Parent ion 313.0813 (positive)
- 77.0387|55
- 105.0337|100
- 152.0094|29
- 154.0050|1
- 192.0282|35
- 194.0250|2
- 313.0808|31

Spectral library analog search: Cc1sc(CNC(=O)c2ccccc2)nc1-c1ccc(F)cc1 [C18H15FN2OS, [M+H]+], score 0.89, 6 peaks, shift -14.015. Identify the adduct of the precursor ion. [M+H]+. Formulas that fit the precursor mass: C10H13N6O4P (+1.4 ppm), C17H13FN2OS (+2.4 ppm), C9H12N8O3S (-4.1 ppm), C11H16Cl2F2N4 (+6.5 ppm); 71 CHNOPSFCl formulas within 10 ppm. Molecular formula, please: C17H13FN2OS. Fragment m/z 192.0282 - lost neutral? C7H7NO. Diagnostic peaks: 105.0337 = benzoyl, 77.0387 = phenyl. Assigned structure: c1ccc(-c2csc(CNC(=O)c3ccccc3)n2)c(F)c1. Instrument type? Bruker timsTOF Pro 2. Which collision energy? 20/40/60 eV combined. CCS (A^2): 170.2.
